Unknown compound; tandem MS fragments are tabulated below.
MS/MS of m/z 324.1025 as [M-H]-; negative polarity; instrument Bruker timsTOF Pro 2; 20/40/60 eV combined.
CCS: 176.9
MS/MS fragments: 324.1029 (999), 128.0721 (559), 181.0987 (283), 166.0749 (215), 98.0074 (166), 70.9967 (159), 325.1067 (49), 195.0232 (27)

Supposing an [M-H]- ion, M works out to 324.1025 + 1.0073 = 325.1098 Da.
Accurate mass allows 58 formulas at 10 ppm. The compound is C14H19N3O4S (+0.5 ppm, 7 rings plus double bonds).
Assigned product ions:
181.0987 C9H13N2O2-, loss of C5H5NO2S
166.0749 C8H10N2O2-, loss of C6H8NO2S
128.0721 C6H10NO2-, loss of C8H8N2O2S
98.0074 C4H4NS-, loss of C10H14N2O4
Suggested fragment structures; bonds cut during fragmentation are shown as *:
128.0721 *N1CCCC(C(=O)O)C1
98.0074 *c1scnc1C
The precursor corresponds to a C14H19N3O4S species with structure Cc1ncsc1C(=O)N(C)CC(=O)N1CCCC(C(=O)O)C1.
